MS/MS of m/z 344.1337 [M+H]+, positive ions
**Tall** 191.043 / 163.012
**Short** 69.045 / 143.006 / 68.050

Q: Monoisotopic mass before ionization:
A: 343.1256
Q: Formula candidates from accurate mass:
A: C14H16F3N5O2 (+2.4 ppm), C16H25NO3S2 (-3.4 ppm), C19H19ClFN3 (+3.7 ppm), C19H21NO3S (+6.4 ppm), C9H14F5N9 (-8.2 ppm); 59 CHNOPSFCl formulas within 10 ppm
Q: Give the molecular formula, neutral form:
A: C14H16F3N5O2
Q: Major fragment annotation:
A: 191.043 C7H6F3N2O+, 163.012 C5H2F3N2O+, 69.045 C3H5N2+
Q: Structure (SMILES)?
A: CCn1cc(C(=O)NC2CC(O)C2n2cccn2)c(C(F)(F)F)n1
Q: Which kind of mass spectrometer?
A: Bruker timsTOF Pro 2
Q: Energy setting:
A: 40 eV
Q: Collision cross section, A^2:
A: 171.2
